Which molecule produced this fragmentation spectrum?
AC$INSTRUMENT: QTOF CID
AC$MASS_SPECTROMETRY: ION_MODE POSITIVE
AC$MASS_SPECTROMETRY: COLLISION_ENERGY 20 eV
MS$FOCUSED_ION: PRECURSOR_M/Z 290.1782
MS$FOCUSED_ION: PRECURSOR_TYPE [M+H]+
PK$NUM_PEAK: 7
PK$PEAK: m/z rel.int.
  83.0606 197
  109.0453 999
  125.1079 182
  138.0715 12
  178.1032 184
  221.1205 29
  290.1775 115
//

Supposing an [M+H]+ ion, M works out to 290.1782 - 1.0073 = 289.1709 Da.
Even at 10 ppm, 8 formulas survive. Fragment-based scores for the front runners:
C12H21F2N5O -1.7 ppm, 87%
C15H20FN5 +2.2 ppm, 100%
C14H25ClFN3 -4.1 ppm, 24%
C12H24FN5S -9.4 ppm, 87%
C15H20FN5 explains the most fragment signal, so it is taken as the formula (+2.2 ppm, 8 rings plus double bonds).
MS2 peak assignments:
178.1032 C11H13FN+, loss of C4H8N4
109.0453 C7H6F+, loss of C8H15N5; fluorobenzyl
Explained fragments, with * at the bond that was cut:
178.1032 *CN(Cc1ccc(F)cc1)C1CC1
109.0453 *Cc1ccc(F)cc1
Compound: CCCn1nnnc1CN(Cc1ccc(F)cc1)C1CC1; Formula: C15H20FN5
